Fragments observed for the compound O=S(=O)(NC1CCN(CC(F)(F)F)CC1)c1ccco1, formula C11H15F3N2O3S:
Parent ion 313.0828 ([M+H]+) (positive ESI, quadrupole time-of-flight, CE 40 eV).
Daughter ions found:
Product m/z	166.0847	138.0533	110.0221	112.0377	164.0692	124.0379	83.0114	82.0661
Height	100	31	22	14	5	4	2	2
assignment	C7H11F3N+	C5H7F3N+	C3H3F3N+	C3H5F3N+	C7H9F3N+	C4H5F3N+	C2H2F3+	C5H8N+
